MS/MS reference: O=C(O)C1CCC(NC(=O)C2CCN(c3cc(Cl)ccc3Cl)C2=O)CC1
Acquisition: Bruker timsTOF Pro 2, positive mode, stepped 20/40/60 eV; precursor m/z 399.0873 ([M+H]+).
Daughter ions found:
strong (>30%): 399.0875 381.0771 255.9932 126.0923
medium (5-30%): 273.0195 255.0093 227.9985 81.0712
